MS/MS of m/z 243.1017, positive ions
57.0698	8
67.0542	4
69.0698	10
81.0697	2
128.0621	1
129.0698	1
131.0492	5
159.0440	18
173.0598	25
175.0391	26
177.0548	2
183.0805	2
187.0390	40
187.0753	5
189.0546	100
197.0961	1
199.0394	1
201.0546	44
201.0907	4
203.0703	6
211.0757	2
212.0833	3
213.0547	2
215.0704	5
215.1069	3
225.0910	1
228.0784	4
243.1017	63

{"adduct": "[M+H-H2O]+", "neutral_mass": "260.1049", "formula": "C15H16O4", "precursor_ion": "C15H15O3+", "diagnostic_ions": "69.0698 = prenyl cation", "rdbe": "8", "groups": "alcohol; methoxy; benzene ring", "smiles": "COc1ccc2ccc(=O)oc2c1CC=C(C)CO", "name": "Micromarin F", "reported_from": "Micromelum minutum", "instrument": "Orbitrap ID-X", "collision_energy": "NCE 20"}
